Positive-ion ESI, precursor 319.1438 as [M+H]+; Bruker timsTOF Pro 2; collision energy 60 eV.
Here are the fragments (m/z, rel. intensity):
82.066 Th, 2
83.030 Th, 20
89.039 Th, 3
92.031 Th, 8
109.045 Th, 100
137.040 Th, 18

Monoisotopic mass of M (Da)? 318.1355. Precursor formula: C15H19F4N2O+. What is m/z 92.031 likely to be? C3H4F2N+. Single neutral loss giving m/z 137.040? C7H13F3N2. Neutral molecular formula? C15H18F4N2O. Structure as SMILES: Cc1ccc(F)cc1C(=O)NC1CCN(CC(F)(F)F)CC1.
